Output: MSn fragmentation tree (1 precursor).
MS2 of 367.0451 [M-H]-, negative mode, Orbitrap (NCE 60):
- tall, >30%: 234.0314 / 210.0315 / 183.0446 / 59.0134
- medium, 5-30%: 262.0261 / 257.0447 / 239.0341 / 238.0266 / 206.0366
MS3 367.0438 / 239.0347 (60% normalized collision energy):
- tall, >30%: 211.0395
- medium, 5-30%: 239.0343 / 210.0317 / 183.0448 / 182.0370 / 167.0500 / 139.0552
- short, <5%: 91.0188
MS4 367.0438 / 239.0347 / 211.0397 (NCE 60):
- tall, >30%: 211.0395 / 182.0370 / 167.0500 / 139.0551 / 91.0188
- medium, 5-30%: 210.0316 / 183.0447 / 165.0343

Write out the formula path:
C19H11O8-, minus C5H4O4 gives C14H7O4-, minus CO gives C13H7O3-
{"formula": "C19H12O8", "class": "Anthracenecarboxylic acids and derivatives", "name": "Diacerein", "smiles": "CC(=O)Oc1cccc2c1C(=O)c1c(OC(C)=O)cc(C(=O)O)cc1C2=O"}
